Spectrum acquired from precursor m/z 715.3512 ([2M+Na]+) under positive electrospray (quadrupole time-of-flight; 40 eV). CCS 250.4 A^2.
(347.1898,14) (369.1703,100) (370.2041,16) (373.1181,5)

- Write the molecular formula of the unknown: C18H23FN4O2
- Anyone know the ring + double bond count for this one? 9
